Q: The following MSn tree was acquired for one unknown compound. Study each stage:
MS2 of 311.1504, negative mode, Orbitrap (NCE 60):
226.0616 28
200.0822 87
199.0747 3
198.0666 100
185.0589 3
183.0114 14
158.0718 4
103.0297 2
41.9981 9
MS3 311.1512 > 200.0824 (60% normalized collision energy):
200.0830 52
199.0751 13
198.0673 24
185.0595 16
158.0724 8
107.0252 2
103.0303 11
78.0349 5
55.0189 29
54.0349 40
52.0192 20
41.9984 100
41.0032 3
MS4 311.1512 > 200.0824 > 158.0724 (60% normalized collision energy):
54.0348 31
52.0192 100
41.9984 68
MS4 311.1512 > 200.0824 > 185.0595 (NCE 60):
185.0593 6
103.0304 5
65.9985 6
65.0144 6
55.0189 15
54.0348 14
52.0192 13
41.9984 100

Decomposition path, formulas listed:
C17H19N4O2- -(C6H9NO)-> C11H10N3O- -(C2H2O)-> C9H8N3-
C17H19N4O2- -(C6H9NO)-> C11H10N3O- -(CH3)-> C10H7N3O-
1. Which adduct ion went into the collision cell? [M-H]-
2. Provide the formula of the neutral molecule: C17H20N4O2
3. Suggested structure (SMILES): Cc1nc(-c2cccnc2)[nH]c(=O)c1CC(=O)NC(C)C1CC1
